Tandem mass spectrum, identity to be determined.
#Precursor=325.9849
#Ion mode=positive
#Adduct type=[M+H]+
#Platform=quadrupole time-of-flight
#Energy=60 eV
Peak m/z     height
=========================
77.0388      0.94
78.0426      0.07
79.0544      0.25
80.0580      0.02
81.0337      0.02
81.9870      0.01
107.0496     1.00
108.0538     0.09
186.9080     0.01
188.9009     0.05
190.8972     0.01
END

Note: [M+H]+ assumed; M = 325.9849 - 1.0073 = 324.9776 Da.
The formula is C13H12BrNO2S (+1.3 ppm, RDBE 8).
Main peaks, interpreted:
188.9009 C5H2BrOS+, loss of C8H11NO
107.0496 C7H7O+, loss of C6H6BrNOS
79.0544 C6H7+, loss of C7H6BrNO2S
77.0388 C6H5+, loss of C7H8BrNO2S; phenyl
The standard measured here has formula C13H12BrNO2S and structure CN(Cc1cccc(O)c1)C(=O)c1csc(Br)c1.
